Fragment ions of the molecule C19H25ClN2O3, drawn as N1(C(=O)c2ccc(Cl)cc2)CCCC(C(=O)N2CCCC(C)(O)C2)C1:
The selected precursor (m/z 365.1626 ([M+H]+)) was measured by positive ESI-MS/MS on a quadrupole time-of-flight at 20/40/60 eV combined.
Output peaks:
[(98.0970,13) (C6H12N+), (111.0003,22) (C6H4Cl+), (138.9953,100) (C7H4ClO+), (222.0685,10) (C12H13ClNO+), (250.0630,25) (C13H13ClNO2+), (347.1528,11) (C19H24ClN2O2+), (365.1631,38) (C19H26ClN2O3+)]
